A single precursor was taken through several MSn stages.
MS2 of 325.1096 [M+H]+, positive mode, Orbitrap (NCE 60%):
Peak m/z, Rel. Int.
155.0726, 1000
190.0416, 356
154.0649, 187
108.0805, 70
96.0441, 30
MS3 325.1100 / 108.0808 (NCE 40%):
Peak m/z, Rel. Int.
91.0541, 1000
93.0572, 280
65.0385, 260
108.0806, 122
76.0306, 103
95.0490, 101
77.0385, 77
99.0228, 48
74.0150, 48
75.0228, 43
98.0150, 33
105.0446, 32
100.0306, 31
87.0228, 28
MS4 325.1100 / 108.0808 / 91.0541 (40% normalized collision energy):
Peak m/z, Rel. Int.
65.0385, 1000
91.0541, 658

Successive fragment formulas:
C19H18ClN2O+, minus C12H8ClNO gives C7H10N+, minus H3N gives C7H7+
FORMULA	C19H17ClN2O
SMILES	Cc1ccccc1NC(=O)Cc1cccn1-c1ccc(Cl)cc1
NAME	2-[1-(4-chlorophenyl)-1H-pyrrol-2-yl]-N-(2-methylphenyl)acetamide
